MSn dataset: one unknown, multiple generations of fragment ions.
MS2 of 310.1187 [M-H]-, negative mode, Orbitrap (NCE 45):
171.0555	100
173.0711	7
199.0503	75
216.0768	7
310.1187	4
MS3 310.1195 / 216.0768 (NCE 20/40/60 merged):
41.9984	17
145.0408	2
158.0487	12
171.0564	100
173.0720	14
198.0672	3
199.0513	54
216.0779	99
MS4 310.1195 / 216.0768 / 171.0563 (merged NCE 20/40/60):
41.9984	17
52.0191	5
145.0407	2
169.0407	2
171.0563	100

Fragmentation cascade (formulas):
C17H16N3O3-, minus C6H6O gives C11H10N3O2-, minus CH3NO gives C10H7N2O-
Formula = C17H17N3O3
Smiles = O=C(CCc1nc(=O)c2ccccc2[nH]1)NCCc1ccco1
